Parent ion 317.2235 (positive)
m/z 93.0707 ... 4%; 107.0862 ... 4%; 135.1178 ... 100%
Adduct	[M+H]+
Neutral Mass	316.2151
Formula	C19H28N2O2
Smiles	C1(C(=O)N(CCC#N)C23CC4CC(CC(C4)C2)C3)CCCOC1
Instrument	Bruker timsTOF Pro 2
Collision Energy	40 eV
Ccs	172.9
